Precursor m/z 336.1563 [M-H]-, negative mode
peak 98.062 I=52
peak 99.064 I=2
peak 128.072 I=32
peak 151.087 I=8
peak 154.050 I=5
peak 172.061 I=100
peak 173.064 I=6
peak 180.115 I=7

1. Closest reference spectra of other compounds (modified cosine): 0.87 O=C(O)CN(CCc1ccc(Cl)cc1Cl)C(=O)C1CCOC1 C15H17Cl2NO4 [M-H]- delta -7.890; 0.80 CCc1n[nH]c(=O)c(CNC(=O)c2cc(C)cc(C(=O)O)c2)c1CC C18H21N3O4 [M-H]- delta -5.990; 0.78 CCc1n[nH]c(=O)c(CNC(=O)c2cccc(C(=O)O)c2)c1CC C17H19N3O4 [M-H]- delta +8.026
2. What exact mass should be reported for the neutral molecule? 337.1638
3. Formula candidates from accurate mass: C16H23N3O5 (-0.6 ppm), C17H19N7O (-4.5 ppm), C16H26ClF2NO2 (+4.6 ppm), C15H28ClNO5 (-6.0 ppm), C14H28FN3OS2 (-6.5 ppm); 37 CHNOPSFCl formulas within 10 ppm
4. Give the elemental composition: C16H23N3O5
5. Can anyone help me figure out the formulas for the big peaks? 180.115 C9H14N3O-, 172.061 C7H10NO4-, 151.087 C8H11N2O-, 128.072 C6H10NO2-, 98.062 C5H8NO-
6. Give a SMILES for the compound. CC1CC(C(=O)NCc2c(CC)c(CC)n[nH]c2=O)OC1C(=O)O
7. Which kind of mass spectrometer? Bruker timsTOF Pro 2
8. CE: 40 eV
9. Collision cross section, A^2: 179.9
